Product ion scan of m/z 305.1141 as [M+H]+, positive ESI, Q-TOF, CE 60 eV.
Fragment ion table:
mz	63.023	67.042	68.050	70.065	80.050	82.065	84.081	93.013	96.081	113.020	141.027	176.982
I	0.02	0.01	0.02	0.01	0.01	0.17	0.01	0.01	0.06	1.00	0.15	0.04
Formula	C13H18F2N2O2S
Rdbe	5
Groups	secondary amine; sulfonamide; benzene ring; piperidine; aryl fluoride
Smiles	CNCC1CCCN(S(=O)(=O)c2ccc(F)c(F)c2)C1
